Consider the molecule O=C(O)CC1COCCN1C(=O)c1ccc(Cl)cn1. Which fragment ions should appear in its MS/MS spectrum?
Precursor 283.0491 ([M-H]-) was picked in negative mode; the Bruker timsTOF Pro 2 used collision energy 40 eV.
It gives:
moz 111.9952, relInt 264 / moz 112.0061, relInt 49 / moz 118.0436, relInt 24 /
moz 126.0116, relInt 1000 / moz 133.0414, relInt 62 / moz 154.0043, relInt 204 /
moz 155.9852, relInt 93 / moz 165.9951, relInt 32 / moz 181.0175, relInt 876 /
moz 207.0309, relInt 23 / moz 208.0386, relInt 27
